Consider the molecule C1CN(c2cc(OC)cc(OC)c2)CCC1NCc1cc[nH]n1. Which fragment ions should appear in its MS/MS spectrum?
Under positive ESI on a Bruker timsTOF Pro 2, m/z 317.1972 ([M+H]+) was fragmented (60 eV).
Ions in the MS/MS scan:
strong (>30%): 77.0396 [C6H5+] 122.0369 137.0603 [C8H9O2+] 138.0678 151.0638 162.0924 [C10H12NO+] 166.0871 [C9H12NO2+]
medium (5-30%): 91.0555 [C7H7+]
CCS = 175.7
